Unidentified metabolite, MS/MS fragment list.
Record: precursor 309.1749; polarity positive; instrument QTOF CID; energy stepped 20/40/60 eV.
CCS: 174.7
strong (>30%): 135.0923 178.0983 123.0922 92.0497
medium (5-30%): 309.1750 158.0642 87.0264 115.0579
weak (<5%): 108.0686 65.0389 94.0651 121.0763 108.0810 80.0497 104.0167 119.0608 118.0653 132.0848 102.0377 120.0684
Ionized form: [M+H]+
Fragment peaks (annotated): 178.0983 C9H12N3O+; 158.0642 C7H12NOS+; 135.0923 C8H11N2+; 123.0922 C7H11N2+; 115.0579 C6H11S+; 108.0686 C6H8N2+; 92.0497 C6H6N+; 87.0264 C4H7S+
The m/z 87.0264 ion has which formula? C4H7S+
Formula: C15H24N4OS
Rings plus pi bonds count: 6
What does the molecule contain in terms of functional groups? aniline nitrogen; urea; thioether; pyridine
Any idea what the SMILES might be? CC1SCCN(C(=O)NCc2cccnc2N(C)C)C1C
